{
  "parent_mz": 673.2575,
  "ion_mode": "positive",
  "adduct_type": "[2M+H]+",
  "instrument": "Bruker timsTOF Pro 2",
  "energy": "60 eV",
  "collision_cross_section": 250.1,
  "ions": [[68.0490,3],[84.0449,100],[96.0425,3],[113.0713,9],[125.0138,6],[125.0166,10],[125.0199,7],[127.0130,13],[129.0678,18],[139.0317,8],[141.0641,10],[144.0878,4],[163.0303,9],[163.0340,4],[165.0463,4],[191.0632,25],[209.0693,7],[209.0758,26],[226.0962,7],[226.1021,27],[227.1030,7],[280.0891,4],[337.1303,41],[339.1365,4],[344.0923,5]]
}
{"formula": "C17H21ClN2O3", "fragments": "191.0632 C12H12Cl+, 129.0678 C5H9N2O2+, 84.0449 C4H6NO+", "diagnostic_ions": "125.0166 = chlorobenzyl", "smiles": "O=C1CCC(C(=O)NCC2(c3ccccc3Cl)CCOCC2)N1", "name": "N-{[4-(2-chlorophenyl)oxan-4-yl]methyl}-5-oxopyrrolidine-2-carboxamide"}
